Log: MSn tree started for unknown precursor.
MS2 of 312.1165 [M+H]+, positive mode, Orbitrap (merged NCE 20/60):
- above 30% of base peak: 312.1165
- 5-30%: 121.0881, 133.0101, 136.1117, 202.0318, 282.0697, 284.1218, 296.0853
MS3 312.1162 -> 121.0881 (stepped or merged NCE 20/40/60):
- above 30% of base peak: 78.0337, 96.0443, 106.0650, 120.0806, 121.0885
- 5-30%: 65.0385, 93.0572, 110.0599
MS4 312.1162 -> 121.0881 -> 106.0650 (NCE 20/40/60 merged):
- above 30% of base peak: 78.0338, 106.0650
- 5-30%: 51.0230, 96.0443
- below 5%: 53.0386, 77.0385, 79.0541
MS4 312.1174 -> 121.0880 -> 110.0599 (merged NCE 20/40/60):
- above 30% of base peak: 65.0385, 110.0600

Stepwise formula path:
C17H18N3OS+ -(C9H7N2OS)-> C8H11N+ -(CH3)-> C7H8N+
{"formula": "C17H17N3OS", "smiles": "CC(C)(C)c1cc(C(=O)Nc2nc3ccccc3s2)ccn1", "name": "N-(1,3-benzothiazol-2-yl)-2-tert-butylpyridine-4-carboxamide"}
